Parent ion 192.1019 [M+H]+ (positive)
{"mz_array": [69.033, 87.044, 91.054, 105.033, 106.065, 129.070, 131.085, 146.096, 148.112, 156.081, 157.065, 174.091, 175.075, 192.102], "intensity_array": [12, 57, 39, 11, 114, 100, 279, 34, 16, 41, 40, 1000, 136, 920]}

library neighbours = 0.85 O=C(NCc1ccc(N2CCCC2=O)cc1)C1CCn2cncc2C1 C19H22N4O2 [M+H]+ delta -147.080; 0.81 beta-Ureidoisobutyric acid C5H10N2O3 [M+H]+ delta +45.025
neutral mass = 191.0946
candidate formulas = C11H13NO2 (0.0 ppm), C6H14ClN5 (+4.5 ppm)
formula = C11H13NO2
name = 2-phenylpyrrolidine-3-carboxylic acid
smiles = O=C(O)C1CCNC1c1ccccc1
instrument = Orbitrap ID-X
collision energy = 20% (normalized)
